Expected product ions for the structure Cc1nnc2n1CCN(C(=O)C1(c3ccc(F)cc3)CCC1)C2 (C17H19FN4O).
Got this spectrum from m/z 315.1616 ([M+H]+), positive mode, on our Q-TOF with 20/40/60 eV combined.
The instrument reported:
**+++ >30%** 121.0453 [C8H6F+] 287.1304 [C15H16FN4O+] 315.1621 [C17H20FN4O+]
**++ 5-30%** 101.0389 [C8H5+] 109.0450 [C7H6F+] 137.0825 [C6H9N4+] 149.0766 [C10H10F+]
**+ <5%** 75.0228 [C6H3+] 96.0560 [C4H6N3+] 110.0715 [C5H8N3+] 133.0453 [C9H6F+] 135.0601 [C9H8F+] 139.0979 [C6H11N4+] 176.0870 [C11H11FN+] 204.0822 [C12H11FNO+]
Ion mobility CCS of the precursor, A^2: 168.7
